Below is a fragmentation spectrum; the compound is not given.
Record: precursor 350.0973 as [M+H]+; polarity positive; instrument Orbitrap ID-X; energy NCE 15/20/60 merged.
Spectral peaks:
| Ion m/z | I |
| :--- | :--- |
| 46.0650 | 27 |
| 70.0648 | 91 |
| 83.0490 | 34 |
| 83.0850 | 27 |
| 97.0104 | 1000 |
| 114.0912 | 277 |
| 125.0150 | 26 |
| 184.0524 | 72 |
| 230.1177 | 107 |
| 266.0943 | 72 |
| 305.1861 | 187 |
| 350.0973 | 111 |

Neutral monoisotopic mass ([M+H]+): 350.0973 - 1.0073 = 349.0900 Da
Considering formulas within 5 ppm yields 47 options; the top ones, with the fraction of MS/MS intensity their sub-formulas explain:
C17H20NO3PS -0.4 ppm, 90%
C9H16FN9OS2 -0.9 ppm, 90%
C18H20ClNO2S -0.9 ppm, 90%
Spectrum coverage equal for C18H20ClNO2S and C17H20NO3PS. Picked C18H20ClNO2S, -0.9 ppm, RDBE 9.
Product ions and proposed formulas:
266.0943 C14H17ClNO2+, loss of C4H4S
230.1177 C14H16NO2+, loss of C4H5ClS
184.0524 C9H11ClNO+, loss of C9H10OS
114.0912 C6H12NO+, loss of C12H9ClOS
97.0104 C5H5S+, loss of C13H16ClNO2
83.0490 C5H7O+, loss of C13H14ClNOS
70.0648 C4H8N+, loss of C14H13ClO2S
Cleavage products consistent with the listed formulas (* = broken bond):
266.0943 *CN(C(=O)Cc1ccccc1Cl)C1CCOCC1
230.1177 *CN(C(=O)Cc1ccccc1*)C1CCOCC1
184.0524 *CN(*)C(=O)Cc1ccccc1Cl
114.0912 *CN(*)C1CCOCC1
Assigned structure O=C(Cc1ccccc1Cl)N(Cc1cccs1)C1CCOCC1; molecular formula C18H20ClNO2S.
